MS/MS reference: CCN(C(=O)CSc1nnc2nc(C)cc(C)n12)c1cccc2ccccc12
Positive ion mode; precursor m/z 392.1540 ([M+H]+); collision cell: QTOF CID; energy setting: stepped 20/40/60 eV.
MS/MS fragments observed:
+++ [above 30% of base peak]: [107.061,141.071 [C11H9+],179.039 [C7H7N4S+],221.050 [C9H9N4OS+],392.154 [C21H22N5OS+]]
++ [5-30%]: [115.055,123.080,129.070 [C10H9+],149.083 [C7H9N4+],156.081 [C11H10N+],166.044,181.046,184.076 [C12H10NO+],184.113 [C13H14N+],193.055 [C8H9N4S+],210.092 [C14H12NO+],212.107 [C14H14NO+]]
+ [below 5%]: [182.059 [C12H8NO+],182.097 [C13H12N+],223.047]
CCS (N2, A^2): 193.9
